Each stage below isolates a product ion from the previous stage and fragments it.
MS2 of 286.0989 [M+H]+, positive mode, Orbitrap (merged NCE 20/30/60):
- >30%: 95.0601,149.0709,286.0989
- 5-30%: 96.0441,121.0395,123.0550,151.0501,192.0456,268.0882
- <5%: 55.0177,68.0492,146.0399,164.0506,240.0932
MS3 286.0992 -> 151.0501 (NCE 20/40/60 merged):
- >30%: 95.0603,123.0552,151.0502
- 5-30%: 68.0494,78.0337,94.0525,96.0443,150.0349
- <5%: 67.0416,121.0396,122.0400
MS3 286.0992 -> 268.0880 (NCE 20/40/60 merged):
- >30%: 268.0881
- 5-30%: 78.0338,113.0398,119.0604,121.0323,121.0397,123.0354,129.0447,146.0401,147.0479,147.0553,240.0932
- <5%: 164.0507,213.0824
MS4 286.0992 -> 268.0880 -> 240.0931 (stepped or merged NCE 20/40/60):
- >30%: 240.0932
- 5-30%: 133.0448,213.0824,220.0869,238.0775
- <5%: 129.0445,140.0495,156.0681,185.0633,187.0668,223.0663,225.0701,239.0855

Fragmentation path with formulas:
C15H13FN3O2+ -(C8H6FN)-> C7H7N2O2+
C15H13FN3O2+ -(H2O)-> C15H11FN3O+ -(CO)-> C14H11FN3+
Q: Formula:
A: C15H12FN3O2
Q: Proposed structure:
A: O=C(Nc1cccnc1)C1CC(c2ccc(F)cc2)=NO1
